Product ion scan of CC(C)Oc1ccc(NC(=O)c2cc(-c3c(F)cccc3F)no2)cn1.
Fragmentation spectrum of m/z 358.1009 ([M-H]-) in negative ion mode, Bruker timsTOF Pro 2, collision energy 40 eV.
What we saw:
> 30 %: 132.0327 / 133.0401 [C7H5N2O-]
5–30 %: 93.0154 / 113.0207 [C6H3F2-] / 135.0196 [C6H3N2O2-] / 138.0153 / 160.0206 [C9H3FNO-] / 175.0877
